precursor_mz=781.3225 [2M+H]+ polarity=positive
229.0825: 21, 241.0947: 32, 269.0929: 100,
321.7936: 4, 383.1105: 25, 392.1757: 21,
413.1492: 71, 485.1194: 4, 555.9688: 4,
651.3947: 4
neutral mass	390.1580
formula	C23H22N2O4
smiles	Cc1ccc(OCc2ccc(C(=O)N3CCC(=O)Nc4ccccc43)o2)c(C)c1
instrument	Bruker timsTOF Pro 2
collision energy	20/40/60 eV combined
ccs	253.1
